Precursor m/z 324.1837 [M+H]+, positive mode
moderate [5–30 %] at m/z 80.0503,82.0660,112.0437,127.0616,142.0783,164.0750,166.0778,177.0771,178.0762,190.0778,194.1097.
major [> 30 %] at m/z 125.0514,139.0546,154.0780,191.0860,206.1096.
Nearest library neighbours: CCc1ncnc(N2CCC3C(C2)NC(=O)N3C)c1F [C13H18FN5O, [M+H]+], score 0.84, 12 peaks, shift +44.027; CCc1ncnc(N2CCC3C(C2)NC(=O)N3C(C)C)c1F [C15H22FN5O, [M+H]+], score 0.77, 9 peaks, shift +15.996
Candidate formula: C15H22FN5O2
Report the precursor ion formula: C15H23FN5O2+
Fragment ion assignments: 206.1096 C11H13FN3+; 190.0778 C10H9FN3+; 178.0762 C9H9FN3+; 166.0778 C8H9FN3+; 154.0780 C7H9FN3+; 142.0783 C6H9FN3+; 125.0514 C6H6FN2+; 112.0437 C5H5FN2+
Proposed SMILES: CCc1ncnc(N2CCC3C(C2)NC(=O)N3CCOC)c1F
Which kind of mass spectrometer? Bruker timsTOF Pro 2
Collision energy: 60 eV
Collision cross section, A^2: 169.1
